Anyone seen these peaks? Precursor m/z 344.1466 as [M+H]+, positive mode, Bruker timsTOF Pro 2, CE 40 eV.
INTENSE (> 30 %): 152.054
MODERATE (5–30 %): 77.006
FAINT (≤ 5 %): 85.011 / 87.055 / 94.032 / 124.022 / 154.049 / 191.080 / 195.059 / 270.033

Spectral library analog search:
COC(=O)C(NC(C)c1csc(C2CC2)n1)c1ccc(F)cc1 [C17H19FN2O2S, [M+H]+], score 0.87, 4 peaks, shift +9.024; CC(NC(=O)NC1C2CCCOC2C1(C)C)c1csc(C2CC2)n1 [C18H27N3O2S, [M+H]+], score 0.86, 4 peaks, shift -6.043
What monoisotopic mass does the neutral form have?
343.1388
Formulas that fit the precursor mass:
C23H21NS (-0.4 ppm), C15H25N3O2S2 (+1.5 ppm), C12H18FN7O4 (-3.2 ppm); 55 CHNOPSFCl formulas within 10 ppm
Best-fit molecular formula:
C15H25N3O2S2
What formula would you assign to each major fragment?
152.054 C8H10NS+; 85.011 C4H5S+; 77.006 C2H5OS+
Which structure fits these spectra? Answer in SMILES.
CC(NC(=O)NCCS(=O)C(C)(C)C)c1csc(C2CC2)n1
